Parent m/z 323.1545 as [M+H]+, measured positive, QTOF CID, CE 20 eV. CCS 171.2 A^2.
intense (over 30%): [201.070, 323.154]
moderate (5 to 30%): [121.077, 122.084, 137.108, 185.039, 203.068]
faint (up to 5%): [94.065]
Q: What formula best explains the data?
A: C15H22N4O2S
Q: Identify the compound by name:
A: 3,5-diethyl-N,1-dimethyl-N-(6-methylpyridin-2-yl)-1H-pyrazole-4-sulfonamide
Q: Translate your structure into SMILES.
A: CCc1nn(C)c(CC)c1S(=O)(=O)N(C)c1cccc(C)n1
